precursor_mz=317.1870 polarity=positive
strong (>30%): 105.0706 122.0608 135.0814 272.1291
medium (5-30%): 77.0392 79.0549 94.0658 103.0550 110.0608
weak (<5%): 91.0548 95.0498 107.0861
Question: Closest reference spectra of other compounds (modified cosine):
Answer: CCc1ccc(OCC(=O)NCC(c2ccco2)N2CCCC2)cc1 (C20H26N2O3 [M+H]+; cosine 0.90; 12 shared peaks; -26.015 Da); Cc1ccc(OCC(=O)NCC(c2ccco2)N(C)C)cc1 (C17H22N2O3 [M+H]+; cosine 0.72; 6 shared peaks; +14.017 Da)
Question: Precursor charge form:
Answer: [M+H]+
Question: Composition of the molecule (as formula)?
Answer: C18H24N2O3
Question: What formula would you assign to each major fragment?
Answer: 272.1291 C16H18NO3+; 135.0814 C9H11O+; 122.0608 C7H8NO+; 105.0706 C8H9+; 79.0549 C6H7+
Question: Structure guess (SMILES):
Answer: Cc1cc(C)cc(OCC(=O)NCC(c2ccco2)N(C)C)c1
Question: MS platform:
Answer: Bruker timsTOF Pro 2
Question: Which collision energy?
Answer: stepped 20/40/60 eV
Question: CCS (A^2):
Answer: 182.8
